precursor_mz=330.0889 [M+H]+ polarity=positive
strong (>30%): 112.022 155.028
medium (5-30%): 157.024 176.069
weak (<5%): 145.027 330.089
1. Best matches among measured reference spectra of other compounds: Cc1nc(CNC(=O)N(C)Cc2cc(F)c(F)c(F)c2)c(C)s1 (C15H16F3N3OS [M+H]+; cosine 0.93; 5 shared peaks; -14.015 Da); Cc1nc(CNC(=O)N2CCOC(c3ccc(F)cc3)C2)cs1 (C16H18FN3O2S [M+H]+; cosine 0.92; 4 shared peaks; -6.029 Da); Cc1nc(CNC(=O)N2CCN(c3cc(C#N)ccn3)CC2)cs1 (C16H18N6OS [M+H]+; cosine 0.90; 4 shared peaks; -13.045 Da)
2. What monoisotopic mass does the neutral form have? 329.0810
3. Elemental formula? C14H14F3N3OS
4. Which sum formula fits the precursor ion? C14H15F3N3OS+
5. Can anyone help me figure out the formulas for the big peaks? 176.069 C8H9F3N+, 155.028 C6H7N2OS+, 145.027 C7H4F3+
6. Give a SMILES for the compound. Cc1cnc(CNC(=O)N(C)Cc2cc(F)c(F)c(F)c2)s1
7. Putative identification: 1-methyl-3-[(5-methyl-1,3-thiazol-2-yl)methyl]-1-[(3,4,5-trifluorophenyl)methyl]urea
8. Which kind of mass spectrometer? Bruker timsTOF Pro 2
9. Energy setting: 20 eV
10. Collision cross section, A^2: 173.0
